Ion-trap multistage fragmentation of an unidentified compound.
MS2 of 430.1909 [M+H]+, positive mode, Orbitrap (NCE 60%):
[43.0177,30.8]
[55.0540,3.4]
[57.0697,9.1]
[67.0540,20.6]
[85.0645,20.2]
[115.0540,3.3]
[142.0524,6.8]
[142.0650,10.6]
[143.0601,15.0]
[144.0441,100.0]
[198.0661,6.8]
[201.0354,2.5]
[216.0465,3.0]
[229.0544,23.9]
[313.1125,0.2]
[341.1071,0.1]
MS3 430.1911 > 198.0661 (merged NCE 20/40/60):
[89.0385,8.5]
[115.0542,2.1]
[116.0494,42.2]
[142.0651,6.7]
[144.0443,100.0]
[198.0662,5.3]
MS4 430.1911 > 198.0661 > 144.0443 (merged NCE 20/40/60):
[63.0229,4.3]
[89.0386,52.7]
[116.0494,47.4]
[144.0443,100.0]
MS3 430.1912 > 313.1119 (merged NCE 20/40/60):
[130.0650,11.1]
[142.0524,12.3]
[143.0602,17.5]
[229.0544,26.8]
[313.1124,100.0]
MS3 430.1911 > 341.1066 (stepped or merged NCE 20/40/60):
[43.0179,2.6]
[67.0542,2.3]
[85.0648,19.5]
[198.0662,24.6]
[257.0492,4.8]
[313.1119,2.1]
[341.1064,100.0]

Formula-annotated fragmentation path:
C21H28N5O3S+ -(C5H11NO2)-> C16H17N4OS+
C21H28N5O3S+ -(C4H11NO)-> C17H17N4O2S+
1. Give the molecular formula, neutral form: C21H27N5O3S
2. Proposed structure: COCCCNC(=O)CSc1nnc(-c2c[nH]c3ccccc23)n1CC1CCCO1
